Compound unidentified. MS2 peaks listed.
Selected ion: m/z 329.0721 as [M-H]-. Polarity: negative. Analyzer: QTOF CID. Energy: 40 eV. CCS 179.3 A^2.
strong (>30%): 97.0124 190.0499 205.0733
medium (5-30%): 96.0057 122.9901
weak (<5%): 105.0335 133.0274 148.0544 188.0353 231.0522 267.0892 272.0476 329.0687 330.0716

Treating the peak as [M-H]- leaves a neutral of 329.0721 + 1.0073 = 330.0794 Da.
Exam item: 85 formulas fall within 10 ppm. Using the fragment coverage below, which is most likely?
C15H14N4O3S +2.2 ppm, 99%
C13H16FN2O5P +3.9 ppm, 99%
C12H18ClF3N2OS +4.0 ppm, 99%
C11H18F3N2O2PS +4.6 ppm, 99%
C10H15ClN8OS +4.8 ppm, 99%
Candidate C15H14N4O3S preferred (+2.2 ppm, RDBE 11); candidates such as C13H16FN2O5P achieve the same coverage only with more heteroatom kinds.
Going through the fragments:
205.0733 C9H9N4O2-, loss of C6H4OS
122.9901 C6H3OS-, loss of C9H10N4O2
97.0124 C5H5S-, loss of C10H8N4O3
96.0057 C5H4S-, loss of C10H9N4O3
The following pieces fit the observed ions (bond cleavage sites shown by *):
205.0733 *Nc1cnc2c(c1)c(=O)n(C)c(=O)n2C
122.9901 *C(=O)Cc1cccs1
97.0124 *Cc1cccs1
96.0057 *Cc1cccs1
The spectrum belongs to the C15H14N4O3S compound Cn1c(=O)c2cc(NC(=O)Cc3cccs3)cnc2n(C)c1=O.
